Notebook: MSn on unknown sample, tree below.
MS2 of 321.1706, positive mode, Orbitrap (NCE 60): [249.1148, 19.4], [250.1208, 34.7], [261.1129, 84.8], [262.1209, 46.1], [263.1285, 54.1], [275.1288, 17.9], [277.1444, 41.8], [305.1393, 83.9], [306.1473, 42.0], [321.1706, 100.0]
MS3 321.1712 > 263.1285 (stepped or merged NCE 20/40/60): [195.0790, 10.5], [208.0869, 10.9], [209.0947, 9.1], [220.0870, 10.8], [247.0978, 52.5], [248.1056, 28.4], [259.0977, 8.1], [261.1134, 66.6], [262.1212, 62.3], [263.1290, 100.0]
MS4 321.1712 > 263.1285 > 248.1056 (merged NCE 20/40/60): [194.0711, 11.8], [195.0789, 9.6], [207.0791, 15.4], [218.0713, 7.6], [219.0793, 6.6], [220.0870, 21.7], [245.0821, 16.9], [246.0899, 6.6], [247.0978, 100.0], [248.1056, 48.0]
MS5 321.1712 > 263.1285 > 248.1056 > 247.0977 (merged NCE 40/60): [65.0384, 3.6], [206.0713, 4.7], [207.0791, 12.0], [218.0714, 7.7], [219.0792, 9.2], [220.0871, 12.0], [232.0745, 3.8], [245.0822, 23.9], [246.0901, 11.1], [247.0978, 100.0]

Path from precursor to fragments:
C19H21N4O+ -(C3H6O)-> C16H15N4+ -(CH3)-> C15H12N4+ -(H)-> C15H11N4+
adduct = [M+H]+
formula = C19H20N4O
smiles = CC(C)c1cc(N2CCOCC2)n2c(nc3ccccc32)c1C#N
